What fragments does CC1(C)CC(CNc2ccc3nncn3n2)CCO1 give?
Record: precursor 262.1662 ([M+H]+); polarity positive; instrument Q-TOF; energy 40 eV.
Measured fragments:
81.0462	21
81.0711	26
107.0491	23
108.0567	25
109.1021	29
121.0516	461
135.0551	103
136.0625	999
148.0625	284
149.0699	112
162.0786	79
176.0940	84
206.1040	33
262.1670	869
Collision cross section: 168.5
